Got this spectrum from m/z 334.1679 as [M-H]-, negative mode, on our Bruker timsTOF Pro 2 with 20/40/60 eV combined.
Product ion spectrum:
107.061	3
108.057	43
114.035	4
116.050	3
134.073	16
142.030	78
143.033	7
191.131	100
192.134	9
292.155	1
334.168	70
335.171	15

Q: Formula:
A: C19H21N5O
Q: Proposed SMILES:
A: Cc1ccc(NC2CCN(C(=O)Cc3ccc(C#N)cc3)CC2)nn1
Q: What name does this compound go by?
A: 4-(2-{4-[(6-methylpyridazin-3-yl)amino]piperidin-1-yl}-2-oxoethyl)benzonitrile
